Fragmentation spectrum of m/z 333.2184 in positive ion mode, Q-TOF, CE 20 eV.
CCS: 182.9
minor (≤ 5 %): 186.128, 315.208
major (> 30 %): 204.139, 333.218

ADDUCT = [M+H]+
CANDIDATE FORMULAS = C19H28N2O3 (+3.4 ppm), C17H25FN6 (-4.1 ppm), C9H26F2N8O3 (+4.6 ppm); 19 CHNOPSFCl formulas within 10 ppm
FORMULA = C19H28N2O3
FRAGMENTS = 204.139 C13H18NO+
RDBE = 7
SMILES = O=C(CCN1CCCC1(CO)Cc1ccccc1)N1CCOCC1
